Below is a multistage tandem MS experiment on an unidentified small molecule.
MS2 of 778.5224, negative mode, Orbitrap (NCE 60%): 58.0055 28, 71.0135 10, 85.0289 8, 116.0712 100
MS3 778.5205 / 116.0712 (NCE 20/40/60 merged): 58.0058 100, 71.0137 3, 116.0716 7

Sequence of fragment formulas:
C42H72N3O10-, minus C37H62N2O8 gives C5H10NO2-
Adduct: [M+HCOO]-
Formula: C41H71N3O8
Smiles: CCC1OC(=O)CC(O)C(C)C(OC2OC(C)C(O)C(N(C)C)C2O)C(CCN2CCCCC2)CC(C)C(=O)C=CC(C)=CC1CN1CCCCC1
Name: Tildipirosin
